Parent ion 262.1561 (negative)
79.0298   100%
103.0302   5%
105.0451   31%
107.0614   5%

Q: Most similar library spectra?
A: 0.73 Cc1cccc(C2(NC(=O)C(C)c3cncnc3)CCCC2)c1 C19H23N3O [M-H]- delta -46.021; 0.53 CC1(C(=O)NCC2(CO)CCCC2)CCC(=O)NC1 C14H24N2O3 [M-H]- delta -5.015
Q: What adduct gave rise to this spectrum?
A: [M-H]-
Q: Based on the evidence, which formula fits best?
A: C14H21N3O2
Q: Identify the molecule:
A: 4-ethyl-N-[(1r,4r)-4-(hydroxymethyl)cyclohexyl]pyrimidine-5-carboxamide
Q: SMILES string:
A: CCc1ncncc1C(=O)NC1CCC(CO)CC1
Q: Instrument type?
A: Bruker timsTOF Pro 2
Q: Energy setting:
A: 60 eV
Q: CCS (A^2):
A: 166.0
